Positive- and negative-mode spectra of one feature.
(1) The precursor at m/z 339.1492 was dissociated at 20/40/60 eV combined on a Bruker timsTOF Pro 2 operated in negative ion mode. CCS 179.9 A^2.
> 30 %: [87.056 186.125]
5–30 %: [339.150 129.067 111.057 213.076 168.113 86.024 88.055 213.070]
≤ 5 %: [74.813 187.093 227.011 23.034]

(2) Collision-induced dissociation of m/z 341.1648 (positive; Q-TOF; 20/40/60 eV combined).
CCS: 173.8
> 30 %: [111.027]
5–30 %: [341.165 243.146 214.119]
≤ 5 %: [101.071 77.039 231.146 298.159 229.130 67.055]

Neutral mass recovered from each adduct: 340.1565 from 339.1492 as [M-H]-, 340.1575 from 341.1648 as [M+H]+.
Elemental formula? C15H24N4O3S. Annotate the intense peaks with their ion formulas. from the [M-H]- precursor, 186.125 C8H16N3O2-; 168.113 C8H14N3O-; 129.067 C5H9N2O2-; 111.057 C5H7N2O-; 87.056 C3H7N2O-. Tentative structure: Cc1ccsc1CNC(=O)N1CCOC(CN(C)CC(N)=O)C1.
